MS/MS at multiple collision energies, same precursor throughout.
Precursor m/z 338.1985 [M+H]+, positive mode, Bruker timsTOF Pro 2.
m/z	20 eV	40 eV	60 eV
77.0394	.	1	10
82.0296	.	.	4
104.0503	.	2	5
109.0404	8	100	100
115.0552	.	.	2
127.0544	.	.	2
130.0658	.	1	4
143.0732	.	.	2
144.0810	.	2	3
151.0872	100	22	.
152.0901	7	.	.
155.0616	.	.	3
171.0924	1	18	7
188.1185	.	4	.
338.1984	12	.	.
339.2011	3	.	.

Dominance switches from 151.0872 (C8H11N2O+) to 109.0404 (C5H5N2O+) across the collision energy range.
Q: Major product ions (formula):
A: 171.0924 C11H11N2+; 151.0872 C8H11N2O+; 109.0404 C5H5N2O+
Q: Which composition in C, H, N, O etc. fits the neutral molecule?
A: C19H23N5O
Q: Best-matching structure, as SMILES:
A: Cc1c(C(=O)NCCc2cnn(-c3ccccc3)c2)cnn1C(C)C
